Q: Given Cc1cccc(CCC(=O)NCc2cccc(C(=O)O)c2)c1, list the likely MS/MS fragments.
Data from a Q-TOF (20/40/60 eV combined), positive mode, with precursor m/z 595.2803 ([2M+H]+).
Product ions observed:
106.0642 110
119.0857 263
135.0446 245
152.0711 330
280.1367 999
298.1416 467
Ion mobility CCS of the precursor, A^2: 235.1
